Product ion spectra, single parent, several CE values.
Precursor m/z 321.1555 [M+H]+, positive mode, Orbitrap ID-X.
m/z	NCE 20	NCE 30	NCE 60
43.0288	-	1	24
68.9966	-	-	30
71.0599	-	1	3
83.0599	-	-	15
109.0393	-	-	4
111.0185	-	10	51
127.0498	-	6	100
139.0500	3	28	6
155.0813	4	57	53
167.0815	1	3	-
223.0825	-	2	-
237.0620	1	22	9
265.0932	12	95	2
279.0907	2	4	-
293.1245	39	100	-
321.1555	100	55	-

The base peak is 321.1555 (C15H21N4O4+) when the collision energy is low and 127.0498 (C5H7N2O2+) when it is high.
FORMULA	C15H20N4O4
SMILES	CCOC(=O)c1cnn(-c2nc(OCC)cc(OCC)n2)c1C
